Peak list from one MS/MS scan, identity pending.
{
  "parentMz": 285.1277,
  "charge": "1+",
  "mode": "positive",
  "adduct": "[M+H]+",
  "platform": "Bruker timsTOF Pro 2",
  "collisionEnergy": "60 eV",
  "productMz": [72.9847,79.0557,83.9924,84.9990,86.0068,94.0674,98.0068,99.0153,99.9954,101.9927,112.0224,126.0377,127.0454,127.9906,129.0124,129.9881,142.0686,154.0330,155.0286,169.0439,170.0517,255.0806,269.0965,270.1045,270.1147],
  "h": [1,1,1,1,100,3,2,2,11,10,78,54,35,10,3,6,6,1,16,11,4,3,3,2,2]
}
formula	C13H20N2O3S
smiles	c1(C(C)(C)C)ncc(C(=O)NC2CC(O)C(O)C2)s1
